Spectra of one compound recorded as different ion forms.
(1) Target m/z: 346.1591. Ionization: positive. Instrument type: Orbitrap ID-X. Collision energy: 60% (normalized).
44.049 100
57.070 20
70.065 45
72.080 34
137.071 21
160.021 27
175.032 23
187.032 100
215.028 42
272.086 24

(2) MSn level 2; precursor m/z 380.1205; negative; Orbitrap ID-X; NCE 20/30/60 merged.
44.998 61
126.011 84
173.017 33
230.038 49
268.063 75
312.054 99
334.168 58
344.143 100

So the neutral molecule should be 345.1518 from 346.1591 as [M+H]+; 345.1511 from 380.1205 as [M+Cl]-.
{"formula": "C18H23N3O2S", "fragments": "from the [M+Cl]- precursor, 344.143 C18H22N3O2S-, 173.017 C9H5N2S-", "smiles": "CCCCOCCCN1CC(=O)C(c2nc3ccccc3s2)=C1N", "name": "(Chimeric precursor selection)"}
